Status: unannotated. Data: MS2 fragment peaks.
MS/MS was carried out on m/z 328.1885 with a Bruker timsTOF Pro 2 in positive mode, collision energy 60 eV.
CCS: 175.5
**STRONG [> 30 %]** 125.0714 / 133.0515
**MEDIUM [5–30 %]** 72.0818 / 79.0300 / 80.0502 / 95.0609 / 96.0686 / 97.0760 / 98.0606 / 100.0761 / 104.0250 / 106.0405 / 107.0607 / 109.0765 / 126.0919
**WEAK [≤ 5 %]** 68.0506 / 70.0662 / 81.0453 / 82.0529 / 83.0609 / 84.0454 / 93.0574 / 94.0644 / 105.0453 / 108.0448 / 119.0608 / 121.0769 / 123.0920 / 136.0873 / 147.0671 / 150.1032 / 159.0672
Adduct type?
[M+H]+
Determine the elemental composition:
C16H21N7O
Molecular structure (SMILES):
CCN1CCOC(CNc2nccc(C#N)n2)C1c1ccnn1C
